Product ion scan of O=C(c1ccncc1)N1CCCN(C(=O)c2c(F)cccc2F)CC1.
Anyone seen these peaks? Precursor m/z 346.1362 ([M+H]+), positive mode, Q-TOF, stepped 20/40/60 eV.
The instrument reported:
# m/z  Intensity  Ion
346.1364  100  C18H18F2N3O2+
184.0571  4  C9H8F2NO+
141.0150  74  C7H3F2O+
113.0199  6  C6H3F2+
106.0289  15  C6H4NO+
80.0494  19  C5H6N+
79.0414  6  C5H5N+
78.0337  7  C5H4N+
Ion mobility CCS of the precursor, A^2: 178.6
